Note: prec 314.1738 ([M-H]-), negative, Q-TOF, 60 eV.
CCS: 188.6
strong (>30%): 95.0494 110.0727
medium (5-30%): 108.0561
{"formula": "C15H21N7O", "smiles": "O=C(Nc1cc(C)nn1C)NC1CCN(c2ncccn2)CC1"}
